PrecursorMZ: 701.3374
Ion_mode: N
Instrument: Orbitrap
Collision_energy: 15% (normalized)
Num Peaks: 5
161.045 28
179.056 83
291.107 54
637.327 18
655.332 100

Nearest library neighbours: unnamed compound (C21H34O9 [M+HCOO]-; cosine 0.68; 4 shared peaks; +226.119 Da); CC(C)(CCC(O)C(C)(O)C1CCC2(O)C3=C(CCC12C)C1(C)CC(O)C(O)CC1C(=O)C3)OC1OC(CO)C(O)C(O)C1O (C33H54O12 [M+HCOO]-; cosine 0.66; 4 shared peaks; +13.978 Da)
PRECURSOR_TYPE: [M+HCOO]-
Give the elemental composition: C33H52O13
Interpreted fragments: 655.332 C33H51O13-; 291.107 C12H19O8-; 179.056 C6H11O6-; 161.045 C6H9O5-
Notes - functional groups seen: ketone; alcohol; glycoside; steroid-type tetracycle
Molecular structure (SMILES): CC(O)(C(=O)C1CC1(CO)COC1OC(CO)C(O)C(O)C1O)C1C(O)CC2C3CC=C4CC(O)CC(O)C4(C)C3C(O)CC21C
